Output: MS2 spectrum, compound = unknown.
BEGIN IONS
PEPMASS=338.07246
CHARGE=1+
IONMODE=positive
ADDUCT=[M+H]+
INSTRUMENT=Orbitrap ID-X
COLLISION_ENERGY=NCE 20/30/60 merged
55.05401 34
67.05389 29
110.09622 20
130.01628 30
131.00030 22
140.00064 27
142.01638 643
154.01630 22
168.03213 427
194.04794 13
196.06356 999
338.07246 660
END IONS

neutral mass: 337.0652
precursor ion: C15H17ClN3O2S+
fragments: 196.06356 C9H11ClN3+; 168.03213 C7H7ClN3+; 142.01638 C5H5ClN3+; 55.05401 C4H7+
formula: C15H16ClN3O2S
rdbe: 9
groups: aniline nitrogen; benzene ring; piperidine; pyrimidine; aryl chloride
smiles: O=S(=O)(c1ccccc1)C1CCN(c2ncc(Cl)cn2)CC1
